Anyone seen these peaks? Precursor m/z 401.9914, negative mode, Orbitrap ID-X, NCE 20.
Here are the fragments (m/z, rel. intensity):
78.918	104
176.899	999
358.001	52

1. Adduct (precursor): [M-H]-
2. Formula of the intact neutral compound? C17H14BrN3O2S
3. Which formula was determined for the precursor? C17H13BrN3O2S-
4. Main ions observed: 358.001 C16H13BrN3S-, 176.899 C2BrN3S-, 78.918 Br-
5. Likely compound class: Organoheterocyclic compounds > Azoles > Triazoles
6. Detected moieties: carboxylic acid, thioether, benzene ring, aryl bromide
7. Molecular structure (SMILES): O=C(O)CSc1nnc(Br)n1-c1ccc(C2CC2)c2ccccc12
8. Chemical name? Lesinurad
